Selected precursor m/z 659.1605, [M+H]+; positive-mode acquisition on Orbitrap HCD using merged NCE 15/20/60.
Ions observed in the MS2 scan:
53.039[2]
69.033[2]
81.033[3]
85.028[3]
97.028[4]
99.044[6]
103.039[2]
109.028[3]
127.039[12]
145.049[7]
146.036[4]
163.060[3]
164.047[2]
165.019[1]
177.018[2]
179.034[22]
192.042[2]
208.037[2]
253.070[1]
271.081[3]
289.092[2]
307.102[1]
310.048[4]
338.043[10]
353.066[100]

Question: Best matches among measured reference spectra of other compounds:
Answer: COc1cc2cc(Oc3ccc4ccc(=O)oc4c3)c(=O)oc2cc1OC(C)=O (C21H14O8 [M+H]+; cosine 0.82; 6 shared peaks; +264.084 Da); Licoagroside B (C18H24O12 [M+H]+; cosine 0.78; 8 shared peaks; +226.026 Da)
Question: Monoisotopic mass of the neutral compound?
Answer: 658.1534
Question: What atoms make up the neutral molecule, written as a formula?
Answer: C31H30O16
Question: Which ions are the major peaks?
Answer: 353.066 C19H13O7+; 338.043 C18H10O7+; 179.034 C9H7O4+; 145.049 C6H9O4+; 127.039 C6H7O3+
Question: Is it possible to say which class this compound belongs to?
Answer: Coumarin glycosides
Question: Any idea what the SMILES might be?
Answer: COc1cc2cc(Oc3ccc4ccc(=O)oc4c3)c(=O)oc2cc1OC1OC(COC(=O)CC(C)(O)CC(=O)O)C(O)C(O)C1O
Question: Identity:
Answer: HY-N8128
